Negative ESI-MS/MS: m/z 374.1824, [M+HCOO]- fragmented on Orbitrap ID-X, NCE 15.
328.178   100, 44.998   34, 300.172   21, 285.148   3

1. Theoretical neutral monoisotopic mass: 329.1852
2. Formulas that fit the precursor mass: C9H27N7O4S (-1.0 ppm), C16H27NO6 (+1.1 ppm), C17H31NOS2 (-1.5 ppm), C17H23N5O2 (-3.0 ppm), C11H28ClN5O4 (+3.7 ppm); 14 CHNOPSFCl formulas within 5 ppm
3. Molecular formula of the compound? C17H23N5O2
4. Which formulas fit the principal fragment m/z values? 328.178 C17H22N5O2-
5. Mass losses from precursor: CH2O2 (formic acid from the adduct) to 328.178
6. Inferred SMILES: COc1ccc(-c2cn(CC(=O)NC3CCCCCC3)nn2)cn1
